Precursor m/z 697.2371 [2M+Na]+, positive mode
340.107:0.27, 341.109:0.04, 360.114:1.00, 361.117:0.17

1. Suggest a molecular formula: C16H17F2N3O3
2. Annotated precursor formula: C32H34F4N6NaO6+
3. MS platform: Bruker timsTOF Pro 2
4. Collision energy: 40 eV
5. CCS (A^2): 246.8
